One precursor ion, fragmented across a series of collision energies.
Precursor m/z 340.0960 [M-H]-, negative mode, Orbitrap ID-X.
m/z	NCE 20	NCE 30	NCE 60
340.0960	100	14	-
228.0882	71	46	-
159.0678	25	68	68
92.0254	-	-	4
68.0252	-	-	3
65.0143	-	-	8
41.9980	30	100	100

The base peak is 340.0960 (C17H15ClN5O-) when the collision energy is low and 41.9980 (CNO-) when it is high.
- Neutral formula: C17H16ClN5O
- Structural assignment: O=C(NCCNc1cc(-n2cccc2)ncn1)c1ccccc1Cl
